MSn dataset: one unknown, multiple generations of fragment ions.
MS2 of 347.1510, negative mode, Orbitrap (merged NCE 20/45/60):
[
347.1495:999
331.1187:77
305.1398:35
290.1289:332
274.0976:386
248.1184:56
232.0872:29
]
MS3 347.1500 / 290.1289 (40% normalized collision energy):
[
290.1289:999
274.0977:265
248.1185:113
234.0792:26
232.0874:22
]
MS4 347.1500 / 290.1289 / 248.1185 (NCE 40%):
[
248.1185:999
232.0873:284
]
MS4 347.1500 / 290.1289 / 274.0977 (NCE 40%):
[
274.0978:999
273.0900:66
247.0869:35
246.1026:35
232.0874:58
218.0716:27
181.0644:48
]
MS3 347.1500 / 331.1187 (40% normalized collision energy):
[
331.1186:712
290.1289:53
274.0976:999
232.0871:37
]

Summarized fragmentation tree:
C20H19N4O2-, minus C2H3NO gives C18H16N3O-, minus C2H2O gives C16H14N3-
C20H19N4O2-, minus C2H3NO gives C18H16N3O-, minus CH4 gives C17H12N3O-
C20H19N4O2-, minus CH4 gives C19H15N4O2-
Q: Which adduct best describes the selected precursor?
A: [M-H]-
Q: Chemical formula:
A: C20H20N4O2
Q: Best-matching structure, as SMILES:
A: CCc1c(-c2ccc(C(=O)NC)nc2)cnc(N)c1-c1ccc(O)cc1
